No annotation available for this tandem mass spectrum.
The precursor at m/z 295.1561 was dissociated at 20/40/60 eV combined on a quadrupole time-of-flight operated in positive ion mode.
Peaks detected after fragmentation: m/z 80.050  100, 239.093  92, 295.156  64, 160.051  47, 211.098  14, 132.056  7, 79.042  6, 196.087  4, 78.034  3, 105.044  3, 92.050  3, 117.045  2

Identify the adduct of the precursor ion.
[M+H]+
Provide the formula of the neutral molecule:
C17H18N4O
Proposed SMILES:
CC(C)(C)n1c(NC(=O)c2ccncc2)nc2ccccc21
